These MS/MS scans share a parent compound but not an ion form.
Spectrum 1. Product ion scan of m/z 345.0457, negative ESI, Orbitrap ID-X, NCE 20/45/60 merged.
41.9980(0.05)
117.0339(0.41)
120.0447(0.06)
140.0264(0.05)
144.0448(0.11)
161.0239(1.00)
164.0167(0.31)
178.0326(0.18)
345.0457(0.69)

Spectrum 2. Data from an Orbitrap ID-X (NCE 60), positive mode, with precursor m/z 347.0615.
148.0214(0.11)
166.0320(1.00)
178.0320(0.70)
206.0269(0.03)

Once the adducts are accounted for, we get 346.0530 from 345.0457 as [M-H]-, 346.0542 from 347.0615 as [M+H]+.
Provide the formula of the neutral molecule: C17H15ClN2O2S. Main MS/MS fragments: from the [M-H]- precursor, 178.0326 C9H8NOS-, 144.0448 C9H6NO-, 117.0339 C8H5O-, 41.9980 CNO-. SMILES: Cc1cc2c(=O)n(CC(=O)Nc3cc(Cl)ccc3C)ccc2s1.
